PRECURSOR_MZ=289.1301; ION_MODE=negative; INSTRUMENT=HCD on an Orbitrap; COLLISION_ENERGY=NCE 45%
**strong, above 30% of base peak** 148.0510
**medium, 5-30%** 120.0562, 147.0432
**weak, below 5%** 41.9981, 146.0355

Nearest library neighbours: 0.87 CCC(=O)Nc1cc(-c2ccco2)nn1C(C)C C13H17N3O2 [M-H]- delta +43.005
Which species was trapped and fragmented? [M-H]-
Top-ranked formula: C14H18N4O3
Annotated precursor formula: C14H17N4O3-
Which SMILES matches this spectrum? O=C(CN1CCCC1CO)Nc1ccc2[nH]c(=O)[nH]c2c1
What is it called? 2-[(2R)-2-(hydroxymethyl)pyrrolidin-1-yl]-N-(2-oxo-2,3-dihydro-1H-1,3-benzodiazol-5-yl)acetamide
